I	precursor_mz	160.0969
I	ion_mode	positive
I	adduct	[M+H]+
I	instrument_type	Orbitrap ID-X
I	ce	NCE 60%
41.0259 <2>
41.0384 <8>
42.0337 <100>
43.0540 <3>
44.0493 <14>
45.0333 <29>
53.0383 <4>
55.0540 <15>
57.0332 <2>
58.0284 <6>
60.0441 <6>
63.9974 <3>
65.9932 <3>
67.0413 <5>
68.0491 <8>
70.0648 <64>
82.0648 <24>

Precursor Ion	C7H14NO3+
Formula	C7H13NO3
Rdbe	2
Smiles	COC1(C)CN(CC(=O)O)C1
